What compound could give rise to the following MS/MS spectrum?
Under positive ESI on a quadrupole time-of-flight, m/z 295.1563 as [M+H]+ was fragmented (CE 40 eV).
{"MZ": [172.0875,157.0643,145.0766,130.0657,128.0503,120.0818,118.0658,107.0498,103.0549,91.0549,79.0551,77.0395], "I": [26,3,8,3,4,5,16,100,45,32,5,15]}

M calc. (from [M+H]+): 295.1563 - 1.0073 = 294.1490 Da
We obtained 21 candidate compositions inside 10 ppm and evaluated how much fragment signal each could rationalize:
C14H19FN4O2 -0.6 ppm, 100%
C17H18N4O +3.3 ppm, 100%
C14H22N4OS -8.2 ppm, 100%
Candidate C17H18N4O preferred (+3.3 ppm, RDBE 11); candidates such as C14H19FN4O2 achieve the same coverage only with more heteroatom kinds.
My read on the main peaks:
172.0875 C10H10N3+, loss of C7H9NO
118.0658 C8H8N+, loss of C9H11N3O
107.0498 C7H7O+, loss of C10H12N4
103.0549 C8H7+, loss of C9H12N4O
91.0549 C7H7+, loss of C10H12N4O; benzyl/tropylium
Proposed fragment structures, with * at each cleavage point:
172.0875 *C(Cn1cncn1)c1ccccc1
107.0498 *Cc1cccc(O)c1
103.0549 *CC(*)c1ccccc1
ID: Oc1cccc(CNC(Cn2cncn2)c2ccccc2)c1  FORMULA: C17H18N4O
